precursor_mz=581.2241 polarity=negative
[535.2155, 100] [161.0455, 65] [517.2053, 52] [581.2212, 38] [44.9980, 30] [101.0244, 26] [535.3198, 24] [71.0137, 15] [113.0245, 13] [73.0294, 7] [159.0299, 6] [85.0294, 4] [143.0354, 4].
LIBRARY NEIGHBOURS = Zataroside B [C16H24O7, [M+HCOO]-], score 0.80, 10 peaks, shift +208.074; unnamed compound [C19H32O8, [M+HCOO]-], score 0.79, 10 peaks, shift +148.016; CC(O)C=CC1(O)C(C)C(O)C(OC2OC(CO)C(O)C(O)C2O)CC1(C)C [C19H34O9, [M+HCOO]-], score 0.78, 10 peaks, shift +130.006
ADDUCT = [M+HCOO]-
FORMULA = C27H36O11
FRAGMENTS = 517.2053 C27H33O10-, 161.0455 C6H9O5-, 101.0244 C4H5O3-, 71.0137 C3H3O2-, 44.9980 CHO2-
DIAGNOSTIC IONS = 113.0245 = hexuronic-acid or hexose ring fragment
CLASS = 2-arylbenzofuran flavonoids
SMILES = COc1ccc(C2Oc3c(OC)cc(CCCO)cc3C2COC2OC(CO)C(O)C(O)C2O)cc1OC
INSTRUMENT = Orbitrap ID-X
COLLISION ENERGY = 15% (normalized)
